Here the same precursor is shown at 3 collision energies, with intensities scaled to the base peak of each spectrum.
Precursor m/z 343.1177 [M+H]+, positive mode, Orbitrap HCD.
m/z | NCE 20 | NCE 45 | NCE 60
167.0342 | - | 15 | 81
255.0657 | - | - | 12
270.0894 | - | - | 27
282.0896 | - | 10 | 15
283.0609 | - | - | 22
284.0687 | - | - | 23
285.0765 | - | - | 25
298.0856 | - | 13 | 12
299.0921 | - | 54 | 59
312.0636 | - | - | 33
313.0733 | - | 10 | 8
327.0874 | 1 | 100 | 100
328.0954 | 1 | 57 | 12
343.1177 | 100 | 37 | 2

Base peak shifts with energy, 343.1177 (C19H19O6+) first, then 327.0874 (C18H15O6+) at the top of the ramp.
Q: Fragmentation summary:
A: 328.0954 C18H16O6+; 327.0874 C18H15O6+; 313.0733 C17H13O6+; 312.0636 C17H12O6+; 299.0921 C17H15O5+; 298.0856 C17H14O5+; 285.0765 C16H13O5+; 284.0687 C16H12O5+
Q: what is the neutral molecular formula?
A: C19H18O6
Q: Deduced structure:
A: COc1cc(OC)c2c(=O)cc(-c3ccc(OC)c(OC)c3)oc2c1
Q: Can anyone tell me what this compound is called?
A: 5,7,3',4'-Tetramethoxyflavone
